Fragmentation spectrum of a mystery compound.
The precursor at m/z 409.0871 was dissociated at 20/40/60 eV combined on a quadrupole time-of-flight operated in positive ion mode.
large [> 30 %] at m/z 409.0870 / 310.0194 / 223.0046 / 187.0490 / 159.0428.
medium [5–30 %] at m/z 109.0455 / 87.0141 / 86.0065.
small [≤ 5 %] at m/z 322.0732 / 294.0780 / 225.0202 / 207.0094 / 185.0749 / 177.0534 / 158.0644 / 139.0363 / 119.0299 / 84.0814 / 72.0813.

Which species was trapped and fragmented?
[M+H]+
Anyone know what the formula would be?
C16H19F3N2O3S2
Structural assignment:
CN(C(=O)C1CSCN1S(=O)(=O)c1ccc(C)c(C(F)(F)F)c1)C1CC1
